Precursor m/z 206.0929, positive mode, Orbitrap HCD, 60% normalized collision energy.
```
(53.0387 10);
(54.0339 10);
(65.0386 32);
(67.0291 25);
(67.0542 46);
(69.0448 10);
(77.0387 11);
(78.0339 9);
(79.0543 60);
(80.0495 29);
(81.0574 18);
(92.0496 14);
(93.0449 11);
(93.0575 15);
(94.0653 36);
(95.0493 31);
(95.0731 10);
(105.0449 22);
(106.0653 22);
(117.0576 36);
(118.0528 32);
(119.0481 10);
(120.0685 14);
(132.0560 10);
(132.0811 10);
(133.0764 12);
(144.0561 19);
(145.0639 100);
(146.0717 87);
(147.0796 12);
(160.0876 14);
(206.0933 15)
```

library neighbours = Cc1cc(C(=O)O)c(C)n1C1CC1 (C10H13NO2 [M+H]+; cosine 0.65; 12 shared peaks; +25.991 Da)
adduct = [M+H]+
formula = C10H11N3O2
smiles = CC(C)c1ccnc2cc(C(=O)O)nn12
